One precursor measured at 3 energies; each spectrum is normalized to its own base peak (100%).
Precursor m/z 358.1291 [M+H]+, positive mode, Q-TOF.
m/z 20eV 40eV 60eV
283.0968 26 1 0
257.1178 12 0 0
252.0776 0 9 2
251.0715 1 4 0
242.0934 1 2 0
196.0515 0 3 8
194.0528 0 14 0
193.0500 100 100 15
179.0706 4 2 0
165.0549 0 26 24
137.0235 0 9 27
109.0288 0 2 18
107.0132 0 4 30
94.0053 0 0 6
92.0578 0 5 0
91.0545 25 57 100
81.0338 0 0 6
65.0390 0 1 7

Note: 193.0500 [C10H9O4+] is the top peak at low CE, replaced by 91.0545 [C7H7+] once the energy is high.
1. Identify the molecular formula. C19H19NO6
2. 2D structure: COc1cc(C(=O)NCC(=O)OCc2ccccc2)cc2c1OCCO2
